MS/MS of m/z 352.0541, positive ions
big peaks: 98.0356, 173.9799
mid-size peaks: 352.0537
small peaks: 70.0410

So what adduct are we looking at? [M+H]+. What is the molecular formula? C13H13N5O3S2. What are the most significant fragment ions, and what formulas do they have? 173.9799 C4H4N3OS2+. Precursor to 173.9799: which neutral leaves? C9H10N2O2. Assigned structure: n1nc(SCC(=O)N2CC(C(N)=O)Oc3ccccc32)sc1N. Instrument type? Bruker timsTOF Pro 2. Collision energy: stepped 20/40/60 eV. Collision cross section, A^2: 173.2.
